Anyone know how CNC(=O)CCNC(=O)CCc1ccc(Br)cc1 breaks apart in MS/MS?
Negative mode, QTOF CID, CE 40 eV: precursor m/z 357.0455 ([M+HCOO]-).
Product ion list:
tall, above 30% of base peak | 78.9181 [Br-], 225.9871 [C9H9BrNO-]
medium, 5-30% | 101.0722 [C4H9N2O-], 208.9601 [C9H6BrO-], 311.0401 [C13H16BrN2O2-]
short, below 5% | 72.0463 [C3H6NO-]
